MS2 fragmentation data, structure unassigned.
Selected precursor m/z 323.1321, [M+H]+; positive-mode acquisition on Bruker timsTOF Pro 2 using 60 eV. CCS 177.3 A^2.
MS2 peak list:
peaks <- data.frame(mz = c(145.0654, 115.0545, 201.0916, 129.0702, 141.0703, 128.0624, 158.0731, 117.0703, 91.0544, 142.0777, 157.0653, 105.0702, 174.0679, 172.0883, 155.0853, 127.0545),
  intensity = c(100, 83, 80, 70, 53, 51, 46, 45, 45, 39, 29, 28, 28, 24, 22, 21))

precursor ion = C17H23O4S+
fragments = 201.0916 C13H13O2+; 145.0654 C10H9O+; 141.0703 C11H9+; 129.0702 C10H9+; 115.0545 C9H7+
formula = C17H22O4S
rdbe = 7
smiles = Cc1cc2oc(=O)cc(CSCC(O)CO)c2cc1C(C)C
